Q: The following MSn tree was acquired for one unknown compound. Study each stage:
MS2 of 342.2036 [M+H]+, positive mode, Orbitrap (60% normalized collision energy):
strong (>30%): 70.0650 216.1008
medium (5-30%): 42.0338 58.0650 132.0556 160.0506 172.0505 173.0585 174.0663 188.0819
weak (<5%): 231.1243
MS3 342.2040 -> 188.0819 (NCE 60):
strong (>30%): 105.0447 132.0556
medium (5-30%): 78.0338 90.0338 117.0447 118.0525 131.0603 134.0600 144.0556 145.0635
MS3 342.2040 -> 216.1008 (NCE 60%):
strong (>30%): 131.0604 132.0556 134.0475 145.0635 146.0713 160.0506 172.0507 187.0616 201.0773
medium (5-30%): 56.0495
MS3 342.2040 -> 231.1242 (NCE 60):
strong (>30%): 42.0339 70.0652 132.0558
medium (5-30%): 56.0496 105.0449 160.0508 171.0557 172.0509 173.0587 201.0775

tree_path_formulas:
C17H24N7O+ -(C7H14N4)-> C10H10N3O+
C17H24N7O+ -(C6H12N3)-> C11H12N4O+
C17H24N7O+ -(C5H9N3)-> C12H15N4O+
{"formula": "C17H23N7O", "smiles": "CC(C)c1n[nH]c(CN2CCN(c3cccc4[nH]c(=O)[nH]c34)CC2)n1"}
